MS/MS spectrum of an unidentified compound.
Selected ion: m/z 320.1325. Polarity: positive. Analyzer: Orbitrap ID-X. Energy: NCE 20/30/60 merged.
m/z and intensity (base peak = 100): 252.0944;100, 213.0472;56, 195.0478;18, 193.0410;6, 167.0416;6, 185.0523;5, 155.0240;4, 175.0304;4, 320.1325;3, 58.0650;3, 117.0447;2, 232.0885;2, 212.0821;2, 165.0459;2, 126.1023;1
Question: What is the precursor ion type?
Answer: [M+H]+
Question: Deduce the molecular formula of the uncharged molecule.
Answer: C15H15F2N5O
Question: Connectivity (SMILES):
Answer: c12nc(C(F)F)[nH]c1cccc2C(=O)N(C)CCn1cccn1
